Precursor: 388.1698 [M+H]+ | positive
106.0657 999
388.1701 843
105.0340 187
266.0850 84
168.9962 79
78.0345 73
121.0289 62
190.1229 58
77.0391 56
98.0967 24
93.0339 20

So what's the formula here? C20H25N3O3S
Write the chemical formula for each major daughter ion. 266.0850 C13H16NO3S+; 168.9962 C7H5O3S+; 106.0657 C7H8N+; 105.0340 C7H5O+; 78.0345 C5H4N+; 77.0391 C6H5+
Is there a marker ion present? 105.0340 = benzoyl, 77.0391 = phenyl
Does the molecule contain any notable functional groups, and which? amide, sulfonamide, benzene ring, pyridine
Structural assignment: c1(S(=O)(=O)N2CCCCCC2)cccc(C(=O)NCCc2ccccn2)c1
Which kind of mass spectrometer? Bruker timsTOF Pro 2
Which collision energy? 20/40/60 eV combined
Collision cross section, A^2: 203.1
